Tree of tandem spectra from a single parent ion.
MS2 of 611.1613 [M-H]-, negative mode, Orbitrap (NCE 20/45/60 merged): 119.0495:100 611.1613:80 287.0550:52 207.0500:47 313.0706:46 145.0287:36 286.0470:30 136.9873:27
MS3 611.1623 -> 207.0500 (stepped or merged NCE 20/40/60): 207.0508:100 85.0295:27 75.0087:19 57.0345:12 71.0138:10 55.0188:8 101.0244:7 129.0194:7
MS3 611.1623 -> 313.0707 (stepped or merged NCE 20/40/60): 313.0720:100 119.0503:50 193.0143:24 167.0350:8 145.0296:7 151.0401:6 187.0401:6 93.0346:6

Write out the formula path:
C27H31O16- -(C20H20O9)-> C7H11O7-
C27H31O16- -(C10H18O10)-> C17H13O6-
1. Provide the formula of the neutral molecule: C27H32O16
2. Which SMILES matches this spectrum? O=C1C(=C(O)C=Cc2ccc(O)cc2)C(O)=C(C2OC(CO)C(O)C(O)C2O)C(=O)C1(O)C1OC(CO)C(O)C(O)C1O
3. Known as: Hydroxysafflor Yellow A
4. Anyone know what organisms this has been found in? Carthamus tinctorius
